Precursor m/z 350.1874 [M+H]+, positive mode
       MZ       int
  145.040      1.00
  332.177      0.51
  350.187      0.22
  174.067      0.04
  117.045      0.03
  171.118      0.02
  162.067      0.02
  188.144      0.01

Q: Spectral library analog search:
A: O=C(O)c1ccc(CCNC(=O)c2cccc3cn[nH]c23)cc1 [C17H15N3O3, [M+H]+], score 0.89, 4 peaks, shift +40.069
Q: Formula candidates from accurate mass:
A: C21H23N3O2 (+3.1 ppm), C11H21F2N9O2 (+4.3 ppm), C16H24ClN7 (+5.6 ppm), C18H24F5N (-7.9 ppm), C11H27N9S2 (-8.5 ppm); 38 CHNOPSFCl formulas within 10 ppm
Q: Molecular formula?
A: C21H23N3O2
Q: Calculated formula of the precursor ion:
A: C21H24N3O2+
Q: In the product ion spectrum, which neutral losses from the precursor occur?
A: H2O (water) to 332.177
Q: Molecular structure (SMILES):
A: O=C(c1cc2cccn2cn1)N1CCC(Cc2ccccc2CO)CC1
Q: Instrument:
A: Bruker timsTOF Pro 2
Q: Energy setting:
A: 20 eV
Q: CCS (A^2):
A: 188.4
